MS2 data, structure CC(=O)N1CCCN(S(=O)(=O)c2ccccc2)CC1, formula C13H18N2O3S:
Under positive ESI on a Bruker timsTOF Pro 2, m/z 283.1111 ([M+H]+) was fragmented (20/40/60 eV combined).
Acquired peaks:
# Dominant [>30%]
241.1011 [C11H17N2O2S+]
# Intermediate [5-30%]
77.0385 [C6H5+] / 99.0918 [C5H11N2+] / 283.1114 [C13H19N2O3S+]
# Minor [<5%]
68.0495 [C4H6N+] / 70.0653 [C4H8N+] / 141.0006 [C6H5O2S+]
CCS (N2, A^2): 157.1
